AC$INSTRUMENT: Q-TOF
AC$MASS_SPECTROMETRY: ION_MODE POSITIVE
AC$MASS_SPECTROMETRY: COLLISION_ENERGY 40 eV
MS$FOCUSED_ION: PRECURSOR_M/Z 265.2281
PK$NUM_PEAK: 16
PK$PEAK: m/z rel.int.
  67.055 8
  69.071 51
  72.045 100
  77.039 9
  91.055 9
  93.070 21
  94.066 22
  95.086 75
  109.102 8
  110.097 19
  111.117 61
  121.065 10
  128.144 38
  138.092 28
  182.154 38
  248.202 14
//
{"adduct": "[M+H]+", "formula": "C16H28N2O", "smiles": "CC1CCCCC1CNC(=O)C1C2CCC(C2)C1N"}
